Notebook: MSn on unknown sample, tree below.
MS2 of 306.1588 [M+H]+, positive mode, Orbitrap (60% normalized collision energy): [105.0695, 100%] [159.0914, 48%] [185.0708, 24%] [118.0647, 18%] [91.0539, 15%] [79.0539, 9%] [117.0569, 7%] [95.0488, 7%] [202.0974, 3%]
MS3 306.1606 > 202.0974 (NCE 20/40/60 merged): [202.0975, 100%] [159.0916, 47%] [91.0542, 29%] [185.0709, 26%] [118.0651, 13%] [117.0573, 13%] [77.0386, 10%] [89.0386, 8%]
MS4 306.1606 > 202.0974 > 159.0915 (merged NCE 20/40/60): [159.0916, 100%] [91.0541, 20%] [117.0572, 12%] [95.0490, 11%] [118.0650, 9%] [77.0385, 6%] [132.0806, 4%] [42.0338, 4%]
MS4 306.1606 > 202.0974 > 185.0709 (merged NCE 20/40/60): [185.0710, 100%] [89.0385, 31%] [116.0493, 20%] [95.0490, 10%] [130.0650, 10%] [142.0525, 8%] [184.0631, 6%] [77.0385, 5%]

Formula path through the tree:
C19H20N3O+ -(C8H8)-> C11H12N3O+ -(CHNO)-> C10H11N2+
C19H20N3O+ -(C8H8)-> C11H12N3O+ -(H3N)-> C11H9N2O+
Formula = C19H19N3O
Smiles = Cc1cc(C(=O)NC(C)c2ccccc2)n(-c2ccccc2)n1
